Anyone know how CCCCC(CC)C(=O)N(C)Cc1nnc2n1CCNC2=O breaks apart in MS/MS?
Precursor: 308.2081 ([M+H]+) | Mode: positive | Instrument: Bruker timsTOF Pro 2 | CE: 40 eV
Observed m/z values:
STRONG (30-100%)	139.0618	308.2084
MEDIUM (5-30%)	97.0399	114.0661	182.1044
WEAK (0-5%)	99.1168	140.0592	152.0687	236.1151	265.1677
Collision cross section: 176.2
